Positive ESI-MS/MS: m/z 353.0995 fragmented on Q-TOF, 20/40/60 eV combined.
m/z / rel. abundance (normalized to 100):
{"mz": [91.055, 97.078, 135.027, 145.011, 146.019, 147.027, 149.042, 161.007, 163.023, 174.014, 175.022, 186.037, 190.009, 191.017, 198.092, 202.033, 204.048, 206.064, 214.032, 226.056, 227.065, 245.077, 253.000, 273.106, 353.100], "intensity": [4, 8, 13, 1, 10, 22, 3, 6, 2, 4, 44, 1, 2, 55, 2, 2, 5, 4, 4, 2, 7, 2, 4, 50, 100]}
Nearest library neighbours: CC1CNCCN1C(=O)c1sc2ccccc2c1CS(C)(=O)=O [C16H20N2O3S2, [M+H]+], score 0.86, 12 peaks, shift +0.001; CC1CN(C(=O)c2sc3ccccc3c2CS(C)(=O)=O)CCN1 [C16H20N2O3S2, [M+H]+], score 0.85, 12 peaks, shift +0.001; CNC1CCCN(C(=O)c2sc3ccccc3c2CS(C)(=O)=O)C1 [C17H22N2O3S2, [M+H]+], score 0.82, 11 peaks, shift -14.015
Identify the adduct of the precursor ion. [M+H]+
Monoisotopic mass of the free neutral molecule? 352.0915
Formula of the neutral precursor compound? C16H20N2O3S2
Connectivity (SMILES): CN(C(=O)c1sc2ccccc2c1CS(C)(=O)=O)C1CCNC1
